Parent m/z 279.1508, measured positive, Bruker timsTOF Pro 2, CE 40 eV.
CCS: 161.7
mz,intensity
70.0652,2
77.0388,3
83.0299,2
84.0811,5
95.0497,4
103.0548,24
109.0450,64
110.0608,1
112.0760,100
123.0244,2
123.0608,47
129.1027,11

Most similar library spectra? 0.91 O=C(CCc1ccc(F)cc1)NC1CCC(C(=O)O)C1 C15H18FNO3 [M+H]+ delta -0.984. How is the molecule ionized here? [M+H]+. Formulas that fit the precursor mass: C8H19FN8S (-0.8 ppm), C15H19FN2O2 (+1.7 ppm), C12H20F2N2O3 (-2.4 ppm), C10H22N4O3S (+8.1 ppm); 13 CHNOPSFCl formulas within 10 ppm. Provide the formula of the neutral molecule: C15H19FN2O2. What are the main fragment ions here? 129.1027 C6H13N2O+, 123.0608 C8H8F+, 112.0760 C6H10NO+, 109.0450 C7H6F+, 103.0548 C8H7+. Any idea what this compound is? 3-(4-fluorophenyl)-N-[(2-methyl-5-oxopyrrolidin-2-yl)methyl]propanamide. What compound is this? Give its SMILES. CC1(CNC(=O)CCc2ccc(F)cc2)CCC(=O)N1.
